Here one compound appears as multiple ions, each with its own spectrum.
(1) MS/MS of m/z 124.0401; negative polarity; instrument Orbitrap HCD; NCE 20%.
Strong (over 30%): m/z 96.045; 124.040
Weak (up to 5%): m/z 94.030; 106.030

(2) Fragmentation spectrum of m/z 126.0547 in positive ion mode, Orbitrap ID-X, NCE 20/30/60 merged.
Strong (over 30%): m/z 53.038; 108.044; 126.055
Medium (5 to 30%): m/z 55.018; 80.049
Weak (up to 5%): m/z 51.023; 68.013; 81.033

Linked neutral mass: 125.0474 from 124.0401 as [M-H]-; 125.0474 from 126.0547 as [M+H]+
{"formula": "C6H7NO2", "fragments": "from the [M-H]- precursor, 106.030 C6H4NO-; 96.045 C5H6NO-", "class": "Hydroxypyridines", "name": "6-(hydroxymethyl)pyridin-3-ol", "smiles": "Oc1ccc(CO)nc1"}
